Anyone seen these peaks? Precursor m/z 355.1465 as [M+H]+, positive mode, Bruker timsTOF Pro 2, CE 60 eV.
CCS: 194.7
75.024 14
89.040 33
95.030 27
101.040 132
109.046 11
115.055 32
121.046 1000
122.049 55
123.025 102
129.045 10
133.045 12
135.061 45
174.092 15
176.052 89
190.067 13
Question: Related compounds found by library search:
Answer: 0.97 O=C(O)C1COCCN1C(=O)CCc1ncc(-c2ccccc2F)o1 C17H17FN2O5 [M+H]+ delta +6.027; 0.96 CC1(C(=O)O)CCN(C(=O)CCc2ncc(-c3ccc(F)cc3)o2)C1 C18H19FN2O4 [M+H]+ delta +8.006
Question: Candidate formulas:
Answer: C10H20F2N8O2S (-1.6 ppm), C20H19FN2O3 (+3.5 ppm), C19H27ClO2S (-7.9 ppm), C9H21F3N4O7 (+8.4 ppm), C20H22ClF3 (+8.5 ppm); 78 CHNOPSFCl formulas within 10 ppm
Question: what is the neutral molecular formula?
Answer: C20H19FN2O3
Question: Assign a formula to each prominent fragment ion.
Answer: 176.052 C10H7FNO+
Question: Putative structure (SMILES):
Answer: COCc1ccc(NC(=O)CCc2ncc(-c3ccc(F)cc3)o2)cc1
